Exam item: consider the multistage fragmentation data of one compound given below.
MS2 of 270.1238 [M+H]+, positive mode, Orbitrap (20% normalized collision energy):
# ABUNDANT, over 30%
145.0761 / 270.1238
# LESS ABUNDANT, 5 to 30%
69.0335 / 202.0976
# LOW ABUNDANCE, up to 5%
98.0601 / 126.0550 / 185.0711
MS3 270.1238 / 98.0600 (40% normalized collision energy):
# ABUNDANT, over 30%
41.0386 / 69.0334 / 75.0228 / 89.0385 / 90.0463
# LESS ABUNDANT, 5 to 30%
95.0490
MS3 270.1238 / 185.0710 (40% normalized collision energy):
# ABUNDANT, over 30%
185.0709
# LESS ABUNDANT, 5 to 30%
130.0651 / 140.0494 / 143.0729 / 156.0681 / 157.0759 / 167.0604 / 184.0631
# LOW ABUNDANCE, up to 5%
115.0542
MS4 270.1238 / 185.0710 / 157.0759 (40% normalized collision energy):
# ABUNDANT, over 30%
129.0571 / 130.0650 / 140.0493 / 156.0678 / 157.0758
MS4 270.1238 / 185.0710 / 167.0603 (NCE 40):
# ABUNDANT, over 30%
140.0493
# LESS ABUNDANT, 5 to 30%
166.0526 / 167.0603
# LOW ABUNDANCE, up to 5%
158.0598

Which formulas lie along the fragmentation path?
C15H16N3O2+, minus C10H8N2O gives C5H8NO+
C15H16N3O2+, minus C4H7NO gives C11H9N2O+, minus CO gives C10H9N2+
C15H16N3O2+, minus C4H7NO gives C11H9N2O+, minus H2O gives C11H7N2+
{"formula": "C15H15N3O2", "smiles": "O=C(CNC(=O)C1CC1)Nc1cccc2ncccc12"}
